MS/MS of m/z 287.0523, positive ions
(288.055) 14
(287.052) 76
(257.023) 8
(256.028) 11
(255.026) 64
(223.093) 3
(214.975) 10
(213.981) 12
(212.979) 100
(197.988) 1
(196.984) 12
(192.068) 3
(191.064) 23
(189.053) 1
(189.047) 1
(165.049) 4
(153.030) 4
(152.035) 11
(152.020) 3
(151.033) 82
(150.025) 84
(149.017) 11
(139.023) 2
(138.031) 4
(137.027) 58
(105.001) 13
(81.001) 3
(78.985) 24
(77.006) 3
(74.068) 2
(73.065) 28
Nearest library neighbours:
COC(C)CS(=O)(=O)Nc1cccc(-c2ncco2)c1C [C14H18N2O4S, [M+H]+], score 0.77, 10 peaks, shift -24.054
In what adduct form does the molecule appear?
[M+H]+
Molecular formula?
C11H14N2O3S2
Which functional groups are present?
methoxy; sulfonamide; benzene ring
Structure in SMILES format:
COC(C)CS(=O)(=O)Nc1nsc2ccccc12
MS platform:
Bruker timsTOF Pro 2
CE:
20 eV
CCS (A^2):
157.7
